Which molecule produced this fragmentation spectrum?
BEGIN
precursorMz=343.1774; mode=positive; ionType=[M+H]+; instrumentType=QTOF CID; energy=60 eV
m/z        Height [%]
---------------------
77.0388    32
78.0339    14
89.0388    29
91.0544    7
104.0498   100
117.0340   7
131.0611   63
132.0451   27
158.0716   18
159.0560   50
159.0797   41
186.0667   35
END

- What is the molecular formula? C18H22N4O3
- What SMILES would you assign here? Cc1cc(C(=O)N2CCCC(CC(=O)O)CC2)ccc1-n1cncn1
